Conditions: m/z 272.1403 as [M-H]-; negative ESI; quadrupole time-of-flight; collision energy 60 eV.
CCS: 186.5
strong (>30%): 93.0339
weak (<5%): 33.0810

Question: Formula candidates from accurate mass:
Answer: C15H19N3O2 (-0.6 ppm), C7H21ClFN7O (-1.6 ppm), C10H22F3N3S (-3.9 ppm); 15 CHNOPSFCl formulas within 10 ppm
Question: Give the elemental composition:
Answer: C15H19N3O2
Question: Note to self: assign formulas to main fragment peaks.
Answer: 93.0339 C6H5O-
Question: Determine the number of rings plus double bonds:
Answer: 8
Question: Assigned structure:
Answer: CCC(C)n1nccc1NC(=O)COc1ccccc1
Question: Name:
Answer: N-[1-(butan-2-yl)-1H-pyrazol-5-yl]-2-phenoxyacetamide
